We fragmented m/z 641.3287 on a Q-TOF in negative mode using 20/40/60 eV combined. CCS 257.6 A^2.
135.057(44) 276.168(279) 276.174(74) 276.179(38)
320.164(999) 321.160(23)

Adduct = [2M-H]-
Formula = C16H23N3O4
Precursor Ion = C32H45N6O8-
Fragments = 135.057 C7H7N2O-
Rdbe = 7
Smiles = C1CCC(c2cc(C(=O)O)n(C)n2)CN1C(=O)OC1CCCC1
